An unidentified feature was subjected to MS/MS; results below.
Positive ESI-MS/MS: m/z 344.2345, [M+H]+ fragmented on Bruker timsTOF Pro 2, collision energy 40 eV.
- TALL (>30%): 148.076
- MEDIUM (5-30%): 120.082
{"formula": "C20H29N3O2", "smiles": "CN(C)c1ccc(C(=O)NC2CCN(C(=O)C3CCCCC3)C2)cc1"}
